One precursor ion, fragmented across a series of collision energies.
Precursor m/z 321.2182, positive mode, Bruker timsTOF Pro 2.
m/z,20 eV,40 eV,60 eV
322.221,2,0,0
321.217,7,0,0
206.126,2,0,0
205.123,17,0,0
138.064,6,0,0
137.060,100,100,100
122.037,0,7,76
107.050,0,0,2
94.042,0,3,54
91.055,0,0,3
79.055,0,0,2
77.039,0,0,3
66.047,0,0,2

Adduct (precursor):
[M+H]+
From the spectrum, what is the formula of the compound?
C18H28N2O3
Enter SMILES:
COc1cc(CNC(=O)CC(C)(C)N)ccc1OC1CCCC1
